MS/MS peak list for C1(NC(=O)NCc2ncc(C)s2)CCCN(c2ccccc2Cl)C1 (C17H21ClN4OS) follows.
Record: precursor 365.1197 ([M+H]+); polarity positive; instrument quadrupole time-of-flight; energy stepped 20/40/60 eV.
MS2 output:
365.1208 : 93 <C17H22ClN4OS+> / 237.0796 : 984 <C12H14ClN2O+> / 211.1002 : 96 <C11H16ClN2+> / 194.0735 : 782 <C11H13ClN+> / 192.0578 : 23 <C11H11ClN+> / 166.0422 : 131 <C9H9ClN+> / 158.0965 : 24 <C11H12N+> / 155.0278 : 119 <C6H7N2OS+> / 153.0342 : 22 / 152.0267 : 39 <C8H7ClN+> / 140.0265 : 63 <C7H7ClN+> / 138.0110 : 169 <C7H5ClN+> / 130.0657 : 30 <C9H8N+> / 129.0485 : 342 <C5H9N2S+> / 118.0655 : 23 <C8H8N+> / 112.0221 : 1000 <C5H6NS+> / 111.0001 : 38 <C6H4Cl+> / 85.0114 : 55
Collision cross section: 184.7
